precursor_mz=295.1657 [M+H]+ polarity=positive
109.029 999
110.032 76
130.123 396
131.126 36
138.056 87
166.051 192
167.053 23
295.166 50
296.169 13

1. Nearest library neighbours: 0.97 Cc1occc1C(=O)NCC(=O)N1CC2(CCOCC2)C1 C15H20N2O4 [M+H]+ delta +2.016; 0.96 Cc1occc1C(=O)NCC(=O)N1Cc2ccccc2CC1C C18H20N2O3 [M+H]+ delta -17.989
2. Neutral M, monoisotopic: 294.1580
3. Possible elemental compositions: C15H22N2O4 (+1.6 ppm), C12H23FN2O5 (-2.3 ppm), C16H18N6 (-3.0 ppm), C9H23N6O3P (+5.1 ppm), C12H26N2O4S (-9.9 ppm); 22 CHNOPSFCl formulas within 10 ppm
4. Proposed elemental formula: C15H22N2O4
5. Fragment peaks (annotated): 166.051 C8H8NO3+; 138.056 C7H8NO2+; 130.123 C7H16NO+; 109.029 C6H5O2+
6. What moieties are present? amide; furan
7. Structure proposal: CCN(CC1CCOC1)C(=O)CNC(=O)c1ccoc1C
8. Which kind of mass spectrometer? Bruker timsTOF Pro 2
9. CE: stepped 20/40/60 eV
10. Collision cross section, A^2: 166.0
